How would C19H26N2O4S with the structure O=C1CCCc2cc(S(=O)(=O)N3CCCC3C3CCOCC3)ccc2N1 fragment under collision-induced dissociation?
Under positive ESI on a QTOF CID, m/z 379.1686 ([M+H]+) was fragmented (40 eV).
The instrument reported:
224.0385 100 C10H10NO3S+
188.0830 8
176.0715 25
160.0764 59 C10H10NO+
148.0767 15 C9H10NO+
133.0670 15
132.0818 20 C9H10N+
118.0658 17 C8H8N+
